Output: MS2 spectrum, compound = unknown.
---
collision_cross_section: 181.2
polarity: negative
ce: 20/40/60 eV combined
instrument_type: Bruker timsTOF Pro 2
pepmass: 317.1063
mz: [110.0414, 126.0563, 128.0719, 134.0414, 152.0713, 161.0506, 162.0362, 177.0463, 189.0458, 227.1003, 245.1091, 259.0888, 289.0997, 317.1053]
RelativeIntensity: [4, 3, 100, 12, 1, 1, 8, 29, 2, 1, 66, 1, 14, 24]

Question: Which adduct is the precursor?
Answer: [M-H]-
Question: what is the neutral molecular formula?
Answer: C15H15FN4O3
Question: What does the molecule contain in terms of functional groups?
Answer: carboxylic acid, amide, benzene ring, pyrrolidine, aryl fluoride
Question: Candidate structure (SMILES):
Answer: n1(-c2ccc(F)cc2)cc(C(=O)N2CCC(C)(C(=O)O)C2)nn1
